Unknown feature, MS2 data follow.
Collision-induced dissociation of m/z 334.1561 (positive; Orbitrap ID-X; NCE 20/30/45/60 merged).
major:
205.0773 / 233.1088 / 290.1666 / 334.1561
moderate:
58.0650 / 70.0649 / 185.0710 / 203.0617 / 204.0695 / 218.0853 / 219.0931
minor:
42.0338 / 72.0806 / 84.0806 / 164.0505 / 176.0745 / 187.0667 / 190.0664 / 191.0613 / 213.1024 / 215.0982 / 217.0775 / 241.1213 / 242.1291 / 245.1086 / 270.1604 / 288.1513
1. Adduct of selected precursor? [M+H]+
2. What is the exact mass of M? 333.1489
3. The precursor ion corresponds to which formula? C17H21FN3O3+
4. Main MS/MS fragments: 290.1666 C16H21FN3O+, 233.1088 C13H14FN2O+, 205.0773 C11H10FN2O+
5. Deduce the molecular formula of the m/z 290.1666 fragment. C16H21FN3O+
6. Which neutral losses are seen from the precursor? CO2 (carbon dioxide) to 290.1666
7. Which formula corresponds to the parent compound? C17H20FN3O3
8. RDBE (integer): 9
9. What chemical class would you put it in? Quinolines and derivatives / Quinoline carboxylic acids
10. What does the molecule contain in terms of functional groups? carboxylic acid; tertiary amine; aniline nitrogen; benzene ring; pyridine; piperazine; aryl fluoride
11. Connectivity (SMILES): CCn1cc(C(=O)O)c(=O)c2cc(F)c(N3CCN(C)CC3)cc21
12. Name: Pefloxacin
